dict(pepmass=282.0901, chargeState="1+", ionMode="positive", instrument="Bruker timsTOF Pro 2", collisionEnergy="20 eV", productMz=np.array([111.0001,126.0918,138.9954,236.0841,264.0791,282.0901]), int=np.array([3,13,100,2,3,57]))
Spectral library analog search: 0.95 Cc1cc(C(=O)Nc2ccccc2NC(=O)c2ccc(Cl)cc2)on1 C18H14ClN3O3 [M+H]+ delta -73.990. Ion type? [M+H]+. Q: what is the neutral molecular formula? C14H16ClNO3. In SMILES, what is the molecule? CC1CC(C(=O)O)CCN1C(=O)c1cccc(Cl)c1.
